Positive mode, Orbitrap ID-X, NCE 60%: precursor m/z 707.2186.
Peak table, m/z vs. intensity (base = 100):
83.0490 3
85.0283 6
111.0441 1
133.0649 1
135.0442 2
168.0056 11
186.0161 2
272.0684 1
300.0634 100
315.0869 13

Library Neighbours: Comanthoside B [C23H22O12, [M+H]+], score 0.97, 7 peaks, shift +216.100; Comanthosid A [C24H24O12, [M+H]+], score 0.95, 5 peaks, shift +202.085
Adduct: [M+H]+
Formula: C33H38O17
Precursor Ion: C33H39O17+
Class: Flavonoid glycosides
Smiles: COc1ccc(-c2cc(=O)c3c(O)c(OC)c(OC4OC(COC5OC(C)C(O)C(OC(C)=O)C5OC(C)=O)C(O)C(O)C4O)cc3o2)cc1
Name: Isolinariinn C
